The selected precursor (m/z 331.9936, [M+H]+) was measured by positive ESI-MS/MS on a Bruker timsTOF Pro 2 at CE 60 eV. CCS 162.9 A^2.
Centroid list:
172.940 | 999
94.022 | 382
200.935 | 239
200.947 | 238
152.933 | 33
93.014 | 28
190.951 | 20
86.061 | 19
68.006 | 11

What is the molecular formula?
C12H11BrFNO4
Structure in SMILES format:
O=C(O)C1COCCN1C(=O)c1ccc(Br)c(F)c1
